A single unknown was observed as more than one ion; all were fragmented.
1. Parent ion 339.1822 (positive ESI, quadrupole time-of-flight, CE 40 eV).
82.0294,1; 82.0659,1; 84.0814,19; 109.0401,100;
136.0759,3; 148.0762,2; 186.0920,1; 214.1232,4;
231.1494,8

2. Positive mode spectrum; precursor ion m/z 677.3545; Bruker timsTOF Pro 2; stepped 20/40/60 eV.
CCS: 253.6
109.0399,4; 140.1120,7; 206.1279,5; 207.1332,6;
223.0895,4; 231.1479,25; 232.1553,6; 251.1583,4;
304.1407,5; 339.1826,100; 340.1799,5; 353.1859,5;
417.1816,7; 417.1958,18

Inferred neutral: 338.1749 from 339.1822 as [M+H]+; 338.1736 from 677.3545 as [2M+H]+
Formula	C19H22N4O2
Fragments	from the [M+H]+ precursor, 231.1494 C14H19N2O+, 214.1232 C14H16NO+, 109.0401 C5H5N2O+, 84.0814 C5H10N+
Smiles	COc1ccc2[nH]cc(C3CCN(C(=O)c4cn[nH]c4C)CC3)c2c1
